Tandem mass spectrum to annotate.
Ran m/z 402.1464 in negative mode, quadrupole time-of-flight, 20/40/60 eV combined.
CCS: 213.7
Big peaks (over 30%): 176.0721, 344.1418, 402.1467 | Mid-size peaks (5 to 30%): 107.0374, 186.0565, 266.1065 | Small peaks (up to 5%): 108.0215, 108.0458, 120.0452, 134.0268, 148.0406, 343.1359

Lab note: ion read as [M-H]-, so M = 402.1464 + 1.0073 = 403.1537 Da.
With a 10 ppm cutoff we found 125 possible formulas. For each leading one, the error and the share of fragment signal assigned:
C16H21N9O2S -0.5 ppm, 100%
C23H21N3O4 +1.2 ppm, 100%
C20H22FN3O5 -1.7 ppm, 100%
Rather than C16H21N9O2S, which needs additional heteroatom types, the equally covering C23H21N3O4 is selected (+1.2 ppm, RDBE 15).
Assigned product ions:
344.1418 C21H18N3O2-, loss of C2H2O2
266.1065 C16H14N2O2-, loss of C7H6NO2
186.0565 C11H8NO2-, loss of C12H12N2O2
176.0721 C10H10NO2-, loss of C13H10N2O2
107.0374 C6H5NO-, loss of C17H15N2O3
Here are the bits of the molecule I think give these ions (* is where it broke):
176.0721 *Oc1ccc(N2CCCC2=O)cc1
107.0374 *Nc1ccc(O*)cc1
These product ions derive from O=C(COc1ccc(N2CCCC2=O)cc1)Nc1ccc(Oc2ccncc2)cc1, molecular formula C23H21N3O4.
